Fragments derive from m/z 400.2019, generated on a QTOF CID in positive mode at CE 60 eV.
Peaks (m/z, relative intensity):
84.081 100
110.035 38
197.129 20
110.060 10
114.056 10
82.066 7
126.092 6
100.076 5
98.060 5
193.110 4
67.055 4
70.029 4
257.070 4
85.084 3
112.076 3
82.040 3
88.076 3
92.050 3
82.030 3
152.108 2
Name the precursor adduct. [M+H]+. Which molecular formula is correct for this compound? C17H29N5O4S. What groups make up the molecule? sulfonamide, urea, piperidine, morpholine, pyrazole. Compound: N-(1-tert-butyl-1H-pyrazol-4-yl)-3-(morpholine-4-sulfonyl)piperidine-1-carboxamide. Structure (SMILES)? CC(C)(C)n1cc(NC(=O)N2CCCC(S(=O)(=O)N3CCOCC3)C2)cn1.
